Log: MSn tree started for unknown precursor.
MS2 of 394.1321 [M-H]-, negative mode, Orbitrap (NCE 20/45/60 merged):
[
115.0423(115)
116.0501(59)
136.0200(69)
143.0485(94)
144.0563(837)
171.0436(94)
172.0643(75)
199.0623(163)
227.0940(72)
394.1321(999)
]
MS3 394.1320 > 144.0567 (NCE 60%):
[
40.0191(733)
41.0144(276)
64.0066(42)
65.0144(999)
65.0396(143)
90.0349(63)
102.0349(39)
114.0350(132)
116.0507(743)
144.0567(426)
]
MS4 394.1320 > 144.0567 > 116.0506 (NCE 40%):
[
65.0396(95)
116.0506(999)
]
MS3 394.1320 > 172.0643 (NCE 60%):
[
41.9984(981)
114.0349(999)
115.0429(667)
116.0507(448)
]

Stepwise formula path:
C20H17FN5O3- -(C12H11FN2O3)-> C8H6N3- -(N2)-> C8H6N-
formula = C20H18FN5O3
smiles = COc1ccc(C2=NOC(CNC(=O)c3cn[nH]c3-c3ccncc3)C2)cc1F
